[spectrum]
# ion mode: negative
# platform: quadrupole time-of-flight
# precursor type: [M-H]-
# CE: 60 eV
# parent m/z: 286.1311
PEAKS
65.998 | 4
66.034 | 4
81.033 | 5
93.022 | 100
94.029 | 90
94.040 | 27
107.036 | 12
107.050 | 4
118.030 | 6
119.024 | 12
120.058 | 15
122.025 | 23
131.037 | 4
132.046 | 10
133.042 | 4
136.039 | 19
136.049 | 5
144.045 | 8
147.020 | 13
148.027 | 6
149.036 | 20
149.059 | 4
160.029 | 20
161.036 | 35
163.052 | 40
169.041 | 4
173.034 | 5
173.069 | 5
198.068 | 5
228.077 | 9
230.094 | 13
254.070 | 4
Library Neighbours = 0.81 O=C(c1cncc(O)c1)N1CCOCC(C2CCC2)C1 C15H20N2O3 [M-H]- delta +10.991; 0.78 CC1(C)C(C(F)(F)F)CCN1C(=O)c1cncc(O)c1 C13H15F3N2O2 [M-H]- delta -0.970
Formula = C14H17N5O2
Fragments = 163.052 C8H7N2O2-, 161.036 C8H5N2O2-, 94.029 C5H4NO-
Rdbe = 9
Smiles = Cn1cnnc1C1CCN(C(=O)c2cncc(O)c2)CC1
